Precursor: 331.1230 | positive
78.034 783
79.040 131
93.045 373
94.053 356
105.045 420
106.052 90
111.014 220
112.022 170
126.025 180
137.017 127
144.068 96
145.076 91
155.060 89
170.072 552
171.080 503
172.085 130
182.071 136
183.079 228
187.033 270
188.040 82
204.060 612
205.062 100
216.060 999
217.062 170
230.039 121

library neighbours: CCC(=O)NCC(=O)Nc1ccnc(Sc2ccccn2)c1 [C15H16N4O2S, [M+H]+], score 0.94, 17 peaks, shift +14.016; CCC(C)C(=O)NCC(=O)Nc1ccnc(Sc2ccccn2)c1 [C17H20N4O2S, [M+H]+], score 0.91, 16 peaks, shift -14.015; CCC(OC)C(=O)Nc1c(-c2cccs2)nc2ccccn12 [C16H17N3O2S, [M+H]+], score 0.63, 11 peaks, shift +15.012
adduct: [M+H]+
neutral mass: 330.1150
formula: C16H18N4O2S
precursor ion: C16H19N4O2S+
fragments: 216.060 C11H10N3S+; 204.060 C10H10N3S+; 105.045 C6H5N2+; 93.045 C5H5N2+; 78.034 C5H4N+
name: N-({[2-(pyridin-2-ylsulfanyl)pyridin-4-yl]carbamoyl}methyl)butanamide
smiles: CCCC(=O)NCC(=O)Nc1ccnc(Sc2ccccn2)c1
instrument: Bruker timsTOF Pro 2
collision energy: 60 eV
ccs: 181.7
